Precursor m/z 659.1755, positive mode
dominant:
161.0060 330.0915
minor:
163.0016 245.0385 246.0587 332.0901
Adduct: [2M+H]+
Neutral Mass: 329.0834
Formula: C16H15N3O3S
Fragments: 161.0060 C9H5OS+
Smiles: Cc1nnc(C2COCCN2C(=O)c2csc3ccccc23)o1
Name: 4-(1-benzothiophene-3-carbonyl)-3-(5-methyl-1,3,4-oxadiazol-2-yl)morpholine
Instrument: Bruker timsTOF Pro 2
Collision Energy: 20/40/60 eV combined
Ccs: 240.6
